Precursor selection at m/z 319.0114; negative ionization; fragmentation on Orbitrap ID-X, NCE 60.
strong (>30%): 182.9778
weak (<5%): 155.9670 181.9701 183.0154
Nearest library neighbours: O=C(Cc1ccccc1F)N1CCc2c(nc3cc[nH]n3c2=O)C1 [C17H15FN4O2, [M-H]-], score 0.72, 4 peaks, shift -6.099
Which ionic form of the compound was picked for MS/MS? [M-H]-
Possible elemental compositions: C15H10ClFN2OS (+0.1 ppm), C7H12Cl2F2N6S (-0.8 ppm), C17H14Cl2S (-2.0 ppm), C10H10ClF5N2S (+4.2 ppm), C17H11Cl2FO (+4.9 ppm); 46 CHNOPSFCl formulas within 5 ppm
Top-ranked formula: C15H10ClFN2OS
Can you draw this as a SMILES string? O=C(Cc1ccc(F)cc1)Nc1nc2c(Cl)cccc2s1
